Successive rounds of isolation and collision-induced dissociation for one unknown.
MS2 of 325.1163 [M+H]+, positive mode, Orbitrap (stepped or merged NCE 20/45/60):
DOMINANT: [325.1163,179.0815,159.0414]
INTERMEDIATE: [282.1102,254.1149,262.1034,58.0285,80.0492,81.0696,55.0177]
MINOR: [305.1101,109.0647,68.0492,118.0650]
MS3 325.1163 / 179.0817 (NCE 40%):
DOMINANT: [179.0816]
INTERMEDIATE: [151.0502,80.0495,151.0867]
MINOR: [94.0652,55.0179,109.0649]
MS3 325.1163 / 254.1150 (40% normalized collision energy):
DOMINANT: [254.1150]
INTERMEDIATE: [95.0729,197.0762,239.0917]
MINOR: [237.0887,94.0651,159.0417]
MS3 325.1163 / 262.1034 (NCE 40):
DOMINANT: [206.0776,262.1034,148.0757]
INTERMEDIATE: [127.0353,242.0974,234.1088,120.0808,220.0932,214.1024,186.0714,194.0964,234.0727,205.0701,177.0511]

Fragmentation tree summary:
C16H16F3N2O2+, minus C7H5F3 gives C9H11N2O2+
C16H16F3N2O2+, minus C2HNO2 gives C14H15F3N+
C16H16F3N2O2+, minus CH2FNO gives C15H14F2NO+
formula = C16H15F3N2O2
smiles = CN1C(=O)NC(c2cccc(C(F)(F)F)c2)C2=C1CCCC2=O
